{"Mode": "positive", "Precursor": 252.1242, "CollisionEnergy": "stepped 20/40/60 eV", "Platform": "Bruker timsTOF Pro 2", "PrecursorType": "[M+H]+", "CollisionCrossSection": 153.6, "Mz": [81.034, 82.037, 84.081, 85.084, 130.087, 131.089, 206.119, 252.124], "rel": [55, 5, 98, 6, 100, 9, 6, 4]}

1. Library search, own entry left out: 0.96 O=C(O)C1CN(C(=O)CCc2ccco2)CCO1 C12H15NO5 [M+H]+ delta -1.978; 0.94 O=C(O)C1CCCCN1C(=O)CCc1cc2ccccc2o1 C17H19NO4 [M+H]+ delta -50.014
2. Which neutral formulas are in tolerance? C13H17NO4 (+4.6 ppm), C11H14FN5O (-5.2 ppm), C8H15F2N5O2 (-9.8 ppm); 11 CHNOPSFCl formulas within 10 ppm
3. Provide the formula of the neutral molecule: C13H17NO4
4. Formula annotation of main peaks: 206.119 C12H16NO2+; 130.087 C6H12NO2+; 84.081 C5H10N+; 81.034 C5H5O+
5. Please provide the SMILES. O=C(O)C1CCCCN1C(=O)CCc1ccco1
